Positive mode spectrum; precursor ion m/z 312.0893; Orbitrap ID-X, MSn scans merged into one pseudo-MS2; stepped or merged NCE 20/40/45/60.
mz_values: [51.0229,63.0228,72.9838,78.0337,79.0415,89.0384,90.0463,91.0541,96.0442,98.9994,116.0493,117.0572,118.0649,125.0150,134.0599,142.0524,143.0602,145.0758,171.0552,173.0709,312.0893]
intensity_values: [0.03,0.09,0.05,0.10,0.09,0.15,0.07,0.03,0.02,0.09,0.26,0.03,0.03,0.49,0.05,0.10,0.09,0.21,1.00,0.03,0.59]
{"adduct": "[M+H]+", "formula": "C17H14ClN3O", "fragments": "171.0552 C10H7N2O+, 145.0758 C9H9N2+, 143.0602 C9H7N2+, 142.0524 C9H6N2+, 125.0150 C7H6Cl+, 116.0493 C8H6N+, 89.0384 C7H5+, 78.0337 C5H4N+", "smiles": "c1ccncc1-n1cccc1C(=O)NCc1cccc(Cl)c1", "name": "N-[(3-CHLOROPHENYL)METHYL]-1-(PYRIDIN-3-YL)-1H-PYRROLE-2-CARBOXAMIDE"}
